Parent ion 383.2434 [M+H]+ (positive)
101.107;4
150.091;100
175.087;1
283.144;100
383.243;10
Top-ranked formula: C22H30N4O2. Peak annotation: 283.144 C17H19N2O2+, 150.091 C9H12NO+, 101.107 C5H13N2+. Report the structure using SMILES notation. COc1ccc(C(CNC(=O)Nc2cccc(C)c2)N2CCN(C)CC2)cc1. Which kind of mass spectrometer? Orbitrap ID-X. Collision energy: NCE 20%.
